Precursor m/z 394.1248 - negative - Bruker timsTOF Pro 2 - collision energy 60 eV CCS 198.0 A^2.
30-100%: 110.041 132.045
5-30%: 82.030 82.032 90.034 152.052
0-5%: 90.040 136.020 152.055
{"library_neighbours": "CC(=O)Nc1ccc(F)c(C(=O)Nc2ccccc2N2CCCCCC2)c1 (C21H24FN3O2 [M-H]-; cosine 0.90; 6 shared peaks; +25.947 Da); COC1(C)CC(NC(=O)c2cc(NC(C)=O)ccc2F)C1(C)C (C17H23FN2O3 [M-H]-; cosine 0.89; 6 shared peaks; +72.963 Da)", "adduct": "[M+HCOO]-", "neutral_mass": "349.1260", "candidate_formulas": "C17H20FN3O2S (+1.6 ppm), C9H25ClN5O5P (-4.5 ppm), C12H26F2NO4PS (-6.4 ppm), C11H25ClFN3O4S (+7.9 ppm), C14H22Cl2FN5 (+8.5 ppm); 77 CHNOPSFCl formulas within 10 ppm", "formula": "C17H20FN3O2S", "precursor_ion": "C18H21FN3O4S-", "fragments": "152.052 C8H7FNO-; 132.045 C8H6NO-; 110.041 C6H5FN-; 90.034 C6H4N-", "smiles": "CC(=O)Nc1ccc(F)c(C(=O)NC(C)c2csc(C(C)C)n2)c1"}
